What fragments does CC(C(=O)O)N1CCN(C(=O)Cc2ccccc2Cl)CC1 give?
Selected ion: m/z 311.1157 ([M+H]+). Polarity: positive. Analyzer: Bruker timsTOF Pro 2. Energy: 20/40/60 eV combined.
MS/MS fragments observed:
84.0810 [9] | 89.0388 [10] | 113.1079 [83] | 125.0157 [100] | 159.1133 [86] | 265.1108 [10] | 268.0741 [8] | 311.1162 [51]
